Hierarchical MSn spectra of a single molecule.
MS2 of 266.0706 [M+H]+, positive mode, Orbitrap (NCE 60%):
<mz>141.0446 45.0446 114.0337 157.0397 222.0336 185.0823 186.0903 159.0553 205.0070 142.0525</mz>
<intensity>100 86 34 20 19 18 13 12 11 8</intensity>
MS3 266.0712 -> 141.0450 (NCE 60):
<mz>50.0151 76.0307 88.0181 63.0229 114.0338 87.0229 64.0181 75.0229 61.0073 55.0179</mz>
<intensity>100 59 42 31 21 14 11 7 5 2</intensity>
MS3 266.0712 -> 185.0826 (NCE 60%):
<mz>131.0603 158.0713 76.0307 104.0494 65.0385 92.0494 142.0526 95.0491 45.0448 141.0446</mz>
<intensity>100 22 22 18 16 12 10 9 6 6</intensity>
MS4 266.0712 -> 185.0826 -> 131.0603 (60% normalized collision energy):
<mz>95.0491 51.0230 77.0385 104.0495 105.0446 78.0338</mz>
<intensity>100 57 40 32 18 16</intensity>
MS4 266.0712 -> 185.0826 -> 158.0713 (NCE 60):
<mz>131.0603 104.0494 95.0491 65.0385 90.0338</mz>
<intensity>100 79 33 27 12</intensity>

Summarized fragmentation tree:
C10H12N5O2S+ -(H3NO2S)-> C10H9N4+ -(C2H2N2)-> C8H7N2+
C10H12N5O2S+ -(H3NO2S)-> C10H9N4+ -(CHN)-> C9H8N3+
Question: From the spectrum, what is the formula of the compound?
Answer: C10H11N5O2S
Question: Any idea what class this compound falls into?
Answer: Benzenesulfonamides
Question: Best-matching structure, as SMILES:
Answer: Nc1cc(Nc2ccc(S(N)(=O)=O)cc2)ncn1
Question: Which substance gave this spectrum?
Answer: 4-[(6-AMINO-4-PYRIMIDINYL)AMINO]BENZENESULFONAMIDE
